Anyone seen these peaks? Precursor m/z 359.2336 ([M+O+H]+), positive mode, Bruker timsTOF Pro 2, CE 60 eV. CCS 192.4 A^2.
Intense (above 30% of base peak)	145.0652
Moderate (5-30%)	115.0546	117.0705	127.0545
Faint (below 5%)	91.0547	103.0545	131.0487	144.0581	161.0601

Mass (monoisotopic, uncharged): 342.2307. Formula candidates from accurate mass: C21H30N2O2 (+2.0 ppm), C20H35ClO2 (-3.4 ppm), C15H32F2N2O4 (-4.7 ppm), C14H27FN8O (+6.5 ppm), C26H30 (-9.8 ppm); 22 CHNOPSFCl formulas within 10 ppm. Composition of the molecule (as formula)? C21H30N2O2. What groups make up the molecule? amide; tertiary amine; benzene ring; piperidine; furan. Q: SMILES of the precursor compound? CCCCc1oc2ccccc2c1CN1CCC(N(C)C(C)=O)CC1. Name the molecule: N-{1-[(2-butyl-1-benzofuran-3-yl)methyl]piperidin-4-yl}-N-methylacetamide.
